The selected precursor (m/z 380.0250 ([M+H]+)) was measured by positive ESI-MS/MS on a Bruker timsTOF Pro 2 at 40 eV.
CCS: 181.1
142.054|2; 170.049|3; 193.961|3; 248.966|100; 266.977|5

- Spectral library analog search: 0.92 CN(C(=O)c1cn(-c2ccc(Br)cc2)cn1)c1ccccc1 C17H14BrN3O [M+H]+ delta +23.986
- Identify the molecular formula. C15H14BrN3O4
- Identify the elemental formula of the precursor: C15H15BrN3O4+
- Output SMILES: O=C(O)C1CN(C(=O)c2cn(-c3ccc(Br)cc3)cn2)CCO1
- Identify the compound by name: 4-[1-(4-bromophenyl)-1H-imidazole-4-carbonyl]morpholine-2-carboxylic acid
